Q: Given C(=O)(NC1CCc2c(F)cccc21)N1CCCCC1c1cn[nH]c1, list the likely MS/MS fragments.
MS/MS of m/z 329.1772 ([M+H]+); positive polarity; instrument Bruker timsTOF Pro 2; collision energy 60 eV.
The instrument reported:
[135.092,6] <C8H11N2+>, [135.061,100] <C9H8F+>, [133.046,38] <C9H6F+>, [119.060,4] <C7H7N2+>, [115.055,94] <C9H7+>, [109.045,34] <C7H6F+>, [107.061,7] <C6H7N2+>, [95.060,2] <C5H7N2+>, [93.058,3], [89.039,2] <C7H5+>, [84.081,99] <C5H10N+>, [83.029,3], [81.045,15] <C4H5N2+>, [80.050,12]
Collision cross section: 178.4
